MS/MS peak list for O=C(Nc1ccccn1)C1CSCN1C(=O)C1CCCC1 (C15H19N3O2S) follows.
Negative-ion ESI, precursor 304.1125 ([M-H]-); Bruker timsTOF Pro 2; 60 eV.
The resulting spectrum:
84.975 / 21 | 93.046 / 100 | 138.092 / 9 | 162.068 / 5
